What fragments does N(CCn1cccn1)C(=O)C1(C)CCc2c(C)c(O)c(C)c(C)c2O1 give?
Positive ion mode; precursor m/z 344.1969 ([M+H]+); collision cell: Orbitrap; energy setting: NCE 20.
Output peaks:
# Large (>30%)
344.1957, 276.1599, 205.1224, 112.0755
# Medium (5-30%)
206.0926, 191.1064, 166.0975
